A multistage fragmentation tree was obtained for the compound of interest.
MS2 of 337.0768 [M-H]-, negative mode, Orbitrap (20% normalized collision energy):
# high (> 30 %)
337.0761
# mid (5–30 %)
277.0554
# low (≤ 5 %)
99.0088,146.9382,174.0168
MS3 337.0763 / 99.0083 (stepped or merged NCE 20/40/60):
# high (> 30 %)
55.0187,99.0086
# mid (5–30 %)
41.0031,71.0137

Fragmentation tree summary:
C12H17O11-, minus C8H14O8 gives C4H3O3-
Q: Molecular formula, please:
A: C12H18O11
Q: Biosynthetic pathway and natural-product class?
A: Carbohydrates; Saccharides
Q: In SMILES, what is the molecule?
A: O=C1OC(C(O)CO)C(O)=C1OC1OC(CO)C(O)C(O)C1O
Q: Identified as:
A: ascorbyl glucoside
